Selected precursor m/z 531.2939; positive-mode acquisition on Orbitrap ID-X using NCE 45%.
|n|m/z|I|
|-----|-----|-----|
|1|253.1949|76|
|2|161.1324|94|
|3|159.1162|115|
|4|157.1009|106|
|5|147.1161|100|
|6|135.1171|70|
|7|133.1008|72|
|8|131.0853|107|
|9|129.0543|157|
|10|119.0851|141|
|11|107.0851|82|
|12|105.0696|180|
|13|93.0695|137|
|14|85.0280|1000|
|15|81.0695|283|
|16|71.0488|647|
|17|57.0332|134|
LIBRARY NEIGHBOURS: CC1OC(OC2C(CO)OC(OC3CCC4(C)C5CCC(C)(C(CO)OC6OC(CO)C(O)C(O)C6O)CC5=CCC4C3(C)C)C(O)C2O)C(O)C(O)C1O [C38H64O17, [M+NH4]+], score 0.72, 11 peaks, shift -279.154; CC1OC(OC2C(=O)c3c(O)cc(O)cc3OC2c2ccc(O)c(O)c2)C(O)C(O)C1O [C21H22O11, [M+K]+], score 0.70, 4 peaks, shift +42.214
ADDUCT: [M+H]+
CANDIDATE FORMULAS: C18H40ClFN10O5 (+2.0 ppm), C30H42O8 (-2.5 ppm), C21H44FN4O8P (-2.7 ppm), C26H46N2O5S2 (+3.4 ppm); 113 CHNOPSFCl formulas within 5 ppm
FORMULA: C30H42O8
FRAGMENTS: 129.0543 C6H9O3+; 119.0851 C9H11+; 105.0696 C8H9+; 93.0695 C7H9+; 85.0280 C4H5O2+; 81.0695 C6H9+; 71.0488 C4H7O+; 57.0332 C3H5O+
CLASS: Lipids and lipid-like molecules > Steroids and steroid derivatives > Steroid lactones
NP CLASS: Terpenoids / Steroids / Bufadienolides
GROUPS: alcohol, glycoside, steroid-type tetracycle
SMILES: OC1C(OC2C=C3CCC4C(CCC5(C)C(c6ccc(=O)oc6)CCC45O)C3(C)CC2)OC(C)C(O)C1O
NAME: proscillaridin
REPORTED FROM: Drimia maritima, Drimia indica
